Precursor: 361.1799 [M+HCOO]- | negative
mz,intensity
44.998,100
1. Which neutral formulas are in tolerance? C15H28N2O3S (-1.2 ppm), C16H21FN6 (+1.7 ppm), C12H26F2N2O5 (+2.3 ppm), C15H25F5O (-2.7 ppm), C8H25FN8O2S (+3.7 ppm); 11 CHNOPSFCl formulas within 5 ppm
2. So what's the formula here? C15H28N2O3S
3. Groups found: amide, sulfonamide, piperidine
4. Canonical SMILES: CS(=O)(=O)N1CCC(CNC(=O)CCC2CCCC2)CC1
5. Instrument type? Orbitrap ID-X
6. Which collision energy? NCE 60%
